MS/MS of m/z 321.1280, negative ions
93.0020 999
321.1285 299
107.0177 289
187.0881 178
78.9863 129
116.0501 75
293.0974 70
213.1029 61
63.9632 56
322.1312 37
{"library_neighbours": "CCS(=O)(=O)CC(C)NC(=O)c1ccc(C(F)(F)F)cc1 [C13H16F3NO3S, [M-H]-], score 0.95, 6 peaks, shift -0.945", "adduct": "[M-H]-", "formula": "C16H22N2O3S", "precursor_ion": "C16H21N2O3S-", "smiles": "CCS(=O)(=O)CC(C)NC(=O)CCn1ccc2ccccc21", "instrument": "Bruker timsTOF Pro 2", "collision_energy": "20 eV", "ccs": "178.8"}
